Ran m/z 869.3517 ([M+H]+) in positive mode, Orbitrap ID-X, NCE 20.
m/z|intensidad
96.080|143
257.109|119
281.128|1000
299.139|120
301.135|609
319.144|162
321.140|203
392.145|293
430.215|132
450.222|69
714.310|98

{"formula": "C40H52F4N6O9S", "precursor_ion": "C40H53F4N6O9S+", "name": "Voxilaprevir", "smiles": "CCC1C2CN(C(=O)C(C(C)(C)C)NC(=O)OC3CC3CCCCC(F)(F)c3nc4ccc(OC)cc4nc3O2)C1C(=O)NC1(C(=O)NS(=O)(=O)C2(C)CC2)CC1C(F)F"}
